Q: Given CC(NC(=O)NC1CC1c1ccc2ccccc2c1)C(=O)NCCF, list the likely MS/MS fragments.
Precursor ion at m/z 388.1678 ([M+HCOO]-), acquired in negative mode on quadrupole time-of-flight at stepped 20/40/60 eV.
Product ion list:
97.041 ... 6
111.020 ... 17
113.072 ... 5
133.079 ... 35
139.051 ... 51
159.058 ... 100
279.114 ... 3
322.157 ... 4
342.162 ... 25
CCS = 201.3
